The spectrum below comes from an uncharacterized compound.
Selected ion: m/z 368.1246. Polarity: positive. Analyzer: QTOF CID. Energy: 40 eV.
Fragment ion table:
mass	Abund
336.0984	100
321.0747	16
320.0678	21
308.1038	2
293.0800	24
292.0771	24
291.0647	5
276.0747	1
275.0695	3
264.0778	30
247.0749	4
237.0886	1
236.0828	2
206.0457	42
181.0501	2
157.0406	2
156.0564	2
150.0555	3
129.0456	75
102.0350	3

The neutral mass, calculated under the [M+H]+ assumption, is 368.1246 - 1.0073 = 367.1173 Da.
Within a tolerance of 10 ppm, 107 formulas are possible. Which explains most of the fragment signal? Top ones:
C12H17N9O3S -0.5 ppm, 93%
C19H17N3O5 +1.4 ppm, 94%
C13H18N7O4P +4.2 ppm, 92%
Rather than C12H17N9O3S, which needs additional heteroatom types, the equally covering C19H17N3O5 is selected (+1.4 ppm, RDBE 13).
Can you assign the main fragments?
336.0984 C18H14N3O4+, loss of methanol (CH4O)
320.0678 C17H10N3O4+, loss of C2H8O
264.0778 C15H10N3O2+, loss of C4H8O3
206.0457 C10H8NO4+, loss of C9H10N2O
150.0555 C8H8NO2+, loss of C11H10N2O3
129.0456 C8H5N2+, loss of C11H13NO5
102.0350 C7H4N+, loss of C12H14N2O5
Hit: methyl 4,5-dimethoxy-2-(quinoxaline-2-amido)benzoate, C19H17N3O5, COC(=O)c1cc(OC)c(OC)cc1NC(=O)c1cnc2ccccc2n1
